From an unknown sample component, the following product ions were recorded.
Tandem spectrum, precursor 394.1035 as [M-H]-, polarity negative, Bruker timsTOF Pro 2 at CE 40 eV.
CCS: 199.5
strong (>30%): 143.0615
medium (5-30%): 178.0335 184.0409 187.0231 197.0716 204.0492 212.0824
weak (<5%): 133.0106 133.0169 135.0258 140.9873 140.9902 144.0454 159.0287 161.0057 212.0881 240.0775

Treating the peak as [M-H]- leaves a neutral of 394.1035 + 1.0073 = 395.1108 Da.
Formula: C21H18FN3O2S, +1.0 ppm, RDBE 14 (one of 168 candidates at 10 ppm).
With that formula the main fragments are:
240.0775 C13H10N3O2-, loss of C8H7FS
212.0824 C12H10N3O-, loss of C9H7FOS
204.0492 C11H10NOS-, loss of C10H7FN2O
197.0716 C12H9N2O-, loss of C9H8FNOS
184.0409 C11H6NO2-, loss of C10H11FN2S
178.0335 C9H8NOS-, loss of C12H9FN2O
144.0454 C9H6NO-, loss of C12H11FN2OS
143.0615 C9H7N2-, loss of C12H10FNO2S
Portions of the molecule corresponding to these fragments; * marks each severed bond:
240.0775 *CC(NC(*)=O)C(=O)Nc1ccc2ccccc2n1
212.0824 *CC(N*)C(=O)Nc1ccc2ccccc2n1
204.0492 *c1ccccc1CC1SCC(*)NC1=O
197.0716 *CC(*)C(=O)Nc1ccc2ccccc2n1
Verdict: O=C(Nc1ccc2ccccc2n1)C1CSC(Cc2ccccc2F)C(=O)N1 (formula C21H18FN3O2S).
